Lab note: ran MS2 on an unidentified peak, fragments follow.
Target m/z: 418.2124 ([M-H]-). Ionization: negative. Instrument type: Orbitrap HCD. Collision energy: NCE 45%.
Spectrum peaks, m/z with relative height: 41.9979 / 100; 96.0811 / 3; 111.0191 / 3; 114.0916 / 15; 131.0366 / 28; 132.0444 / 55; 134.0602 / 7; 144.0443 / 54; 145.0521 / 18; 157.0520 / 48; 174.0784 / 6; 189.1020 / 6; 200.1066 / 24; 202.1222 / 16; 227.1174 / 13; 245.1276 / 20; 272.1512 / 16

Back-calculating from [M-H]-, 418.2124 + 1.0073 yields a neutral mass of 419.2197 Da.
Even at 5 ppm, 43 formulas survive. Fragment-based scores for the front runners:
C19H30N7O2P -0.4 ppm, 100%
C18H26FN9O2 +0.8 ppm, 100%
C25H29N3O3 -2.9 ppm, 100%
Equal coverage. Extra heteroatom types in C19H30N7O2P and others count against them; C25H29N3O3 stands (-2.9 ppm, RDBE 13).
Can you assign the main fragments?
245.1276 C14H17N2O2-, loss of C11H11NO
200.1066 C13H14NO-, loss of C12H14N2O2
157.0520 C10H7NO-, loss of C15H21N2O2
144.0443 C9H6NO-, loss of C16H22N2O2
132.0444 C8H6NO-, loss of C17H22N2O2
131.0366 C8H5NO-, loss of C17H23N2O2
41.9979 CNO-, loss of C24H28N2O2; cyanate
For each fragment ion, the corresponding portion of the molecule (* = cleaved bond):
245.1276 *NC(=O)C(CC(C)C)N1Cc2ccccc2C1=O
200.1066 *C(CC(C)C)N1Cc2ccccc2C1=O
144.0443 *c1c[nH]c2ccc(OC)cc12
132.0444 *N1Cc2ccccc2C1=O
The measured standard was EiM08-27871 (C25H29N3O3), SMILES COc1ccc2[nH]cc(CCNC(=O)C(CC(C)C)N3Cc4ccccc4C3=O)c2c1.
